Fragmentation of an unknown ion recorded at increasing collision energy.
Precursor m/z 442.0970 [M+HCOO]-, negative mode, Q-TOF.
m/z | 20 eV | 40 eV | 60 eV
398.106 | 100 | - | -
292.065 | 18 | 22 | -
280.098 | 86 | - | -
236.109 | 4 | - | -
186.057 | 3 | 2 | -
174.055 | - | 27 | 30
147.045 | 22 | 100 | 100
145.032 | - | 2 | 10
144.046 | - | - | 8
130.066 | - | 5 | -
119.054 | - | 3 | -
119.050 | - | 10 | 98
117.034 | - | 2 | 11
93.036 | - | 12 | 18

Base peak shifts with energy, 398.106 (C21H20NO5S-) first, then 147.045 (C9H7O2-) at the top of the ramp.
Fragments: 398.106 C21H20NO5S-, 292.065 C14H14NO4S-, 280.098 C17H14NO3-, 174.055 C10H8NO2-, 147.045 C9H7O2-, 119.050 C8H7O-, 117.034 C8H5O-
Formula: C21H19NO5S
Smiles: O=C(c1cc2ccccc2oc1=O)N(Cc1ccccc1)C1CCS(=O)(=O)C1
